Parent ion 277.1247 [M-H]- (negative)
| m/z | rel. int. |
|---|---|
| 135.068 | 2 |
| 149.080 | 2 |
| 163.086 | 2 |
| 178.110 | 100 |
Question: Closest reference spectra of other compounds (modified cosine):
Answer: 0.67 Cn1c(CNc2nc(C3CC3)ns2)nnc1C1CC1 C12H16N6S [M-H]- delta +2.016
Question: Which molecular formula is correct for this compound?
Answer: C12H18N6S
Question: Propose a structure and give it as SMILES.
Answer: CC(C)c1nnc(CNc2nc(C3CC3)ns2)n1C
Question: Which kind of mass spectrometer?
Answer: Bruker timsTOF Pro 2
Question: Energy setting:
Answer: 40 eV
Question: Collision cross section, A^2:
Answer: 171.8
